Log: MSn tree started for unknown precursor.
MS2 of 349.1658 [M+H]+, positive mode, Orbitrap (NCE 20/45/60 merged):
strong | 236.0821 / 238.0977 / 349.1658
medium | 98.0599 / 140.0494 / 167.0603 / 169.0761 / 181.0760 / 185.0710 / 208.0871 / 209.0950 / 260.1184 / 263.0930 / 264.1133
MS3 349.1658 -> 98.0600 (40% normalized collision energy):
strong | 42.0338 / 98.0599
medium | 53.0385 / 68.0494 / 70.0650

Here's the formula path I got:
C20H21N4O2+ -(C15H13N3O)-> C5H8NO+
FORMULA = C20H20N4O2
SMILES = Cc1nn(-c2ccccc2)c2ncc(C(=O)N3CCOCC34CC4)cc12
